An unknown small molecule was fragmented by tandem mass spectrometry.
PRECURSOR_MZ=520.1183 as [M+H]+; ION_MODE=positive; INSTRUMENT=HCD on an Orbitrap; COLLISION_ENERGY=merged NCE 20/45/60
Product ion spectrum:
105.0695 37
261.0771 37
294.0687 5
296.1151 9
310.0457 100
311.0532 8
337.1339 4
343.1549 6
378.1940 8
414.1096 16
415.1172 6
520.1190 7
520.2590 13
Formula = C29H26ClNO2S2
Smiles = c1(Cl)ccc2c(C=Cc3ccc(C(SCCC(=O)O)SCCc4ccccc4)cc3)ccnc2c1
